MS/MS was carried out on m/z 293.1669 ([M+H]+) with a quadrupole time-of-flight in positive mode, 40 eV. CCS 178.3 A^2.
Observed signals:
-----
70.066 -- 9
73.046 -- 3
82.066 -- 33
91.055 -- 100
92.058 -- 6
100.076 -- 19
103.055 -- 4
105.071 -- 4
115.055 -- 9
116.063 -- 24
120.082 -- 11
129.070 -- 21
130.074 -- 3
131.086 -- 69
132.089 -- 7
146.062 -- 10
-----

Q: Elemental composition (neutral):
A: C16H21FN2O2
Q: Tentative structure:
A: O=C(NC1CC(c2ccccc2)C1)N1CCC(F)(CO)C1
